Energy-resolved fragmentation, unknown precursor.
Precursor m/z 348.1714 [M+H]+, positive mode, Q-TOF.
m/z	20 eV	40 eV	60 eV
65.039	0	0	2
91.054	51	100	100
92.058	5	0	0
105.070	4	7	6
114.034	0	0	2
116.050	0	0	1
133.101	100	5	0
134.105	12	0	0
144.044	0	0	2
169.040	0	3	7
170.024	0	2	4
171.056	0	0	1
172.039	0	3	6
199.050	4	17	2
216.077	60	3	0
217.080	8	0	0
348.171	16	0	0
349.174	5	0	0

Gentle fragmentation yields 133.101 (C10H13+) as the main ion, while stronger fragmentation makes 91.054 (C7H7+) the main ion.
Annotate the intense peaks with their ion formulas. 216.077 C11H10N3O2+; 199.050 C11H7N2O2+; 133.101 C10H13+; 91.054 C7H7+
Determine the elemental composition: C21H21N3O2
Structure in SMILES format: CC(C)C(NCc1nc2c(oc3ccccc32)c(=O)[nH]1)c1ccccc1
